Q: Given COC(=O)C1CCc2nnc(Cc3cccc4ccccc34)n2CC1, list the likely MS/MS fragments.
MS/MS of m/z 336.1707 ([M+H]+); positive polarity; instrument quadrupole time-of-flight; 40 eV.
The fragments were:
133.0643:11 141.0705:18[C11H9+] 148.0876:84[C8H10N3+] 176.0824:9[C9H10N3O+] 208.1088:22[C10H14N3O2+] 276.1506:100[C18H18N3+] 304.1456:14[C19H18N3O+] 336.1718:97[C20H22N3O2+]
CCS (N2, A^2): 181.0
